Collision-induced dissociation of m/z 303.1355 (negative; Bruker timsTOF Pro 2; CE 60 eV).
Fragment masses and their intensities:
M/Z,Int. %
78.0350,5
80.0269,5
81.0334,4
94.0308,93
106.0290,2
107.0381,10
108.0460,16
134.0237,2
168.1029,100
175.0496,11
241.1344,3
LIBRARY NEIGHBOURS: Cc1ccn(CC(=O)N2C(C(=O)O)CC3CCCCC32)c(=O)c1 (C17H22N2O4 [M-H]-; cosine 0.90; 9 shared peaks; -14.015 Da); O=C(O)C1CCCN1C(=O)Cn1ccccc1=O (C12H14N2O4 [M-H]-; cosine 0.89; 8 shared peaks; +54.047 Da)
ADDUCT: [M-H]-
CANDIDATE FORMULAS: C16H20N2O4 (+1.5 ppm), C15H25ClO4 (-4.5 ppm), C13H24N2O4S (-9.5 ppm); 29 CHNOPSFCl formulas within 10 ppm
FORMULA: C16H20N2O4
PRECURSOR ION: C16H19N2O4-
FRAGMENTS: 168.1029 C9H14NO2-, 108.0460 C6H6NO-, 94.0308 C5H4NO-
SMILES: O=C(O)C1CC2CCCCC2N1C(=O)Cn1ccccc1=O
